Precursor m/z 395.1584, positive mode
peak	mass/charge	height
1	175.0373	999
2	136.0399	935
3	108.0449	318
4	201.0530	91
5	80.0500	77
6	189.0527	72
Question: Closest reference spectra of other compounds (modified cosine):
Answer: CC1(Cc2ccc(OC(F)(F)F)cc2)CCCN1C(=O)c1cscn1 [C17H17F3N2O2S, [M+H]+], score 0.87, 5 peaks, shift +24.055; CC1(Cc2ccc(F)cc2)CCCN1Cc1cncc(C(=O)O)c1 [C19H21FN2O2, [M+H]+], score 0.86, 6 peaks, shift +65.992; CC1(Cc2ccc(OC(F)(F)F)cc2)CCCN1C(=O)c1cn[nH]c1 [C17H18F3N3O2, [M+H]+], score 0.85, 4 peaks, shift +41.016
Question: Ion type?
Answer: [M+H]+
Question: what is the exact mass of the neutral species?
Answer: 394.1504
Question: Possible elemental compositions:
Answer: C20H21F3N2O3 (+1.8 ppm), C11H27FN4O8S (-5.7 ppm), C15H27F5N2S2 (-6.2 ppm), C19H27N2O3PS (+7.9 ppm); 136 CHNOPSFCl formulas within 10 ppm
Question: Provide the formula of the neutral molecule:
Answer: C20H21F3N2O3
Question: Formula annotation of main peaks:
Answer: 201.0530 C10H8F3O+; 189.0527 C9H8F3O+; 175.0373 C8H6F3O+; 108.0449 C6H6NO+; 80.0500 C5H6N+
Question: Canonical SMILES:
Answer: CC1(Cc2ccc(OC(F)(F)F)cc2)CCCN1C(=O)c1ncoc1C1CC1
Question: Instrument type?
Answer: Bruker timsTOF Pro 2
Question: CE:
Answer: 40 eV
Question: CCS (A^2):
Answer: 182.1
